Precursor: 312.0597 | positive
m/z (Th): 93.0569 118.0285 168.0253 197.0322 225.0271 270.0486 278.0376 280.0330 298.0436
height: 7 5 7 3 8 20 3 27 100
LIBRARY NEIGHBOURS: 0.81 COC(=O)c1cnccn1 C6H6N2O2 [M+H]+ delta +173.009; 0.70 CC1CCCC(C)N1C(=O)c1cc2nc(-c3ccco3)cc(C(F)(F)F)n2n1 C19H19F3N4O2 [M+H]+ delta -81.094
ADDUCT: [M+H]+
FORMULA: C13H8F3N3O3
FRAGMENTS: 298.0436 C12H7F3N3O3+; 280.0330 C12H5F3N3O2+; 278.0376 C12H6F2N3O3+; 270.0486 C11H7F3N3O2+
SMILES: FC(F)(F)c1cc(-c2ccco2)nc2c(C(=O)OC)cnn12
INSTRUMENT: Orbitrap ID-X
COLLISION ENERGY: merged NCE 20/30/60
